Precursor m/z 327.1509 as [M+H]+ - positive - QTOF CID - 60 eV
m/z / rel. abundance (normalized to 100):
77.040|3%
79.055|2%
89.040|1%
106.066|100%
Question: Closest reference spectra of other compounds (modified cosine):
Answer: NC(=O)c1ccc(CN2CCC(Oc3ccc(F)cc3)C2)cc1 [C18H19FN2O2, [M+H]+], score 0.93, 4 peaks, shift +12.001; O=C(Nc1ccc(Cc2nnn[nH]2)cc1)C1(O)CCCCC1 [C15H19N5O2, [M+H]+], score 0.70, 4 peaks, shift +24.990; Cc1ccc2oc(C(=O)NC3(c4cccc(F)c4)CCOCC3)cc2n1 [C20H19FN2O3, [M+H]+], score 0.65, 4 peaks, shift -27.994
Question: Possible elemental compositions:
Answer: C19H19FN2O2 (+1.7 ppm), C11H26N4O3S2 (-3.1 ppm), C14H20ClFN6 (+4.4 ppm), C14H19F5N2O (+5.7 ppm), C14H28ClO4P (+6.9 ppm); 42 CHNOPSFCl formulas within 10 ppm
Question: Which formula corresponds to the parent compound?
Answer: C19H19FN2O2
Question: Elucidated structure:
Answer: O=C(Cc1cccc(F)c1)NCc1ccc(NC(=O)C2CC2)cc1
